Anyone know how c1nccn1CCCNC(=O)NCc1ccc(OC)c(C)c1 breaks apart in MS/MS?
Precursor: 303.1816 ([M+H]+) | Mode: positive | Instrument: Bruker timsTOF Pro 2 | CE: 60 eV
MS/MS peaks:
77.0389 6 C6H5+
79.0543 7 C6H7+
91.0545 57 C7H7+
103.0544 4 C8H7+
105.0701 8 C8H9+
119.0494 10 C8H7O+
120.0574 21
135.0808 100 C9H11O+
